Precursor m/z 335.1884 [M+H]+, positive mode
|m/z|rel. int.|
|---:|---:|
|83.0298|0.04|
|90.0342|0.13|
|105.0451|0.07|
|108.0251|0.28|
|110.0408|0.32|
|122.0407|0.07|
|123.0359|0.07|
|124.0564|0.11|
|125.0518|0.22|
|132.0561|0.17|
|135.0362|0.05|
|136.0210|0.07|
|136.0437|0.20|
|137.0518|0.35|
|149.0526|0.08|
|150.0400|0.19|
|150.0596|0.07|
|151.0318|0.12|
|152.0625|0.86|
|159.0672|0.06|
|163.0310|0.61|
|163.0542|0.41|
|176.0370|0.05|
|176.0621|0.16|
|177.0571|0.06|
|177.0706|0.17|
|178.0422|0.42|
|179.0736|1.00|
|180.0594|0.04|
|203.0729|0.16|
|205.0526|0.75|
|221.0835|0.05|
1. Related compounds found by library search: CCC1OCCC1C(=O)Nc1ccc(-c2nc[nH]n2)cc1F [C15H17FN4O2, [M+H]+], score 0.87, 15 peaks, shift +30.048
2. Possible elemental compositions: C17H23FN4O2 (+1.9 ppm), C15H28FN2O3P (-3.1 ppm), C17H26N4OS (-4.8 ppm), C11H25F3N4O4 (-5.0 ppm); 32 CHNOPSFCl formulas within 10 ppm
3. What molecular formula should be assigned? C17H23FN4O2
4. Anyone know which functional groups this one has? amide, alcohol, benzene ring, aryl fluoride
5. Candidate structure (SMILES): CCCC(O)(CCC)CC(=O)Nc1ccc(-c2nc[nH]n2)cc1F
6. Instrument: Bruker timsTOF Pro 2
7. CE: 60 eV
8. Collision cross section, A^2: 190.4
